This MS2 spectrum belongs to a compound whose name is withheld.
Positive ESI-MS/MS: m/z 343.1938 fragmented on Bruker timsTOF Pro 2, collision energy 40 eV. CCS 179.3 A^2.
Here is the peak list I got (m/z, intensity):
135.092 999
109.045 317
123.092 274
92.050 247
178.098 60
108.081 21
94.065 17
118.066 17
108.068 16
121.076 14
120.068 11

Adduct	[M+H]+
Formula	C19H23FN4O
Smiles	CN(C)c1ncccc1CNC(=O)N(Cc1ccccc1F)C1CC1
